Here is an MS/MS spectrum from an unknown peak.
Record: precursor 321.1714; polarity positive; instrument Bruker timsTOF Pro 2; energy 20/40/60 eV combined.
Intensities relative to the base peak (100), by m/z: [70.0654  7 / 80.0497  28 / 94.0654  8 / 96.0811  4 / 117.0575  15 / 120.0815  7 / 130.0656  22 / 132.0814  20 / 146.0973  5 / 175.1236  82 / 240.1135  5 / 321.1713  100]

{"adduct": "[M+H]+", "neutral_mass": "320.1637", "formula": "C19H20N4O", "groups": "amide; tertiary amine; nitrile; benzene ring; pyridine; piperidine", "smiles": "c1cc(NC(=O)CN2CCC(c3ccncc3)CC2)ccc1C#N"}
